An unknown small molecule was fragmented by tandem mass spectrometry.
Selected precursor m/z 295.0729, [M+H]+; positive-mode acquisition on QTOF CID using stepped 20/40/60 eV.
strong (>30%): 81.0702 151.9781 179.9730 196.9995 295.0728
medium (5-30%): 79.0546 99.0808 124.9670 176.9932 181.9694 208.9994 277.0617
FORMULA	C11H13F3N2O2S
SMILES	O=C(NCC1CCCCO1)c1ncsc1C(F)(F)F
